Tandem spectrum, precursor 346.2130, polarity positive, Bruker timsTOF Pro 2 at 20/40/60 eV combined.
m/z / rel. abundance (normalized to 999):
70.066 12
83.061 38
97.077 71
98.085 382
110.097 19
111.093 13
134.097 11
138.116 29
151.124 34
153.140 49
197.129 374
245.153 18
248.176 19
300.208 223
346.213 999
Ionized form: [M+H]+
Formula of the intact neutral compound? C19H27N3O3
Structural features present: carboxylic acid, amide, tertiary amine, benzene ring, piperazine
Identify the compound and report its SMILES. c1(C)c(C)cccc1NC(=O)CN1CCN(C(C(=O)O)C2CC2)CC1
